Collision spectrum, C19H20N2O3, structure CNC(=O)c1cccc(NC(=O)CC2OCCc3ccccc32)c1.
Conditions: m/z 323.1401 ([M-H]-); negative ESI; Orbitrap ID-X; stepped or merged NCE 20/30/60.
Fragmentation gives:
149.0714:100[C8H9N2O-] 191.0819:22[C10H11N2O2-] 92.0500:22[C6H6N-] 323.1393:12[C19H19N2O3-]
